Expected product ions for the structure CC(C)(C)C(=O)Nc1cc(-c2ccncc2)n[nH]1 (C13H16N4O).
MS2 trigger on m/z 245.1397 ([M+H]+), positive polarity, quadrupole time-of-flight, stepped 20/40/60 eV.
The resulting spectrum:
{245.140 (1.00); 227.129 (0.05); 171.067 (0.31); 160.072 (0.09); 144.057 (0.04); 143.060 (0.08); 142.053 (0.09); 133.075 (0.03); 131.061 (0.20); 116.050 (0.12); 106.065 (0.03); 104.050 (0.16); 89.039 (0.04); 79.042 (0.10)}
